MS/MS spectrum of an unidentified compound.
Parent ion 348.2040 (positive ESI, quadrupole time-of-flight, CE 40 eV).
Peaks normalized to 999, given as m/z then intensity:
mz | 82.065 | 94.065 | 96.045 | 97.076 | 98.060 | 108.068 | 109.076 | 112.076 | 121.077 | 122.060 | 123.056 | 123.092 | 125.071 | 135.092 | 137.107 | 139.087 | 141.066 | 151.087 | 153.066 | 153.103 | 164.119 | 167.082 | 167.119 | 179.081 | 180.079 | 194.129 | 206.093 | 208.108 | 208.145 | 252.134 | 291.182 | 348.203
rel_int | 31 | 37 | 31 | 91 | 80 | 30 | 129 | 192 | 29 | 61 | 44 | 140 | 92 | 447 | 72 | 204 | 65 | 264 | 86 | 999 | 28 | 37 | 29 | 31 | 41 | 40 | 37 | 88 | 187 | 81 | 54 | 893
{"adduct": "[M+H]+", "neutral_mass": "347.1957", "precursor_ion": "C17H26N5O3+", "fragments": "153.103 C8H13N2O+, 151.087 C8H11N2O+, 135.092 C8H11N2+", "formula": "C17H25N5O3", "rdbe": "8", "groups": "tertiary amine; morpholine; pyrazole; pyrimidine", "smiles": "Cc1cc(C)n(CC2CN(Cc3cc(=O)n(C)c(=O)n3C)CCO2)n1"}
